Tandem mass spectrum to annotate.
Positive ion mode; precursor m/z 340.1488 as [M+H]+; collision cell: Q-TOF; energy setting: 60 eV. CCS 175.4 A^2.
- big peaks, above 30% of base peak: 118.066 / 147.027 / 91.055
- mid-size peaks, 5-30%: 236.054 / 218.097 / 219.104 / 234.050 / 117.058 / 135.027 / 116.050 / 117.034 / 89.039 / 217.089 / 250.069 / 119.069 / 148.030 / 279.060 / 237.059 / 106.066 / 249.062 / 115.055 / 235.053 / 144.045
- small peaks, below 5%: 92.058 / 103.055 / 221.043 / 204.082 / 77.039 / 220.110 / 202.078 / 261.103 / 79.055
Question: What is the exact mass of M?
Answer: 339.1405
Question: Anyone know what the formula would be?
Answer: C19H21N3OS
Question: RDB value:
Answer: 11
Question: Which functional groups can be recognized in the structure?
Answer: amide, tertiary amine, aniline nitrogen, benzene ring, thiophene
Question: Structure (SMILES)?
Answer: CN(C)Cc1ccc(C(N)=O)cc1NCc1csc2ccccc12
